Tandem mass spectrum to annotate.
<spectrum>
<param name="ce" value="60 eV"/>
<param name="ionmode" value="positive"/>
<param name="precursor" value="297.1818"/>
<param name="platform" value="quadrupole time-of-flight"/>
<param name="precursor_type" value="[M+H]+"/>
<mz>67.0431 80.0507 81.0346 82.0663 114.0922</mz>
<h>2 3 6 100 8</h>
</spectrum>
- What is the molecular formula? C15H24N2O4
- In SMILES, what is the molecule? COC1CC(C(=O)N(CCOC)Cc2ccco2)N(C)C1
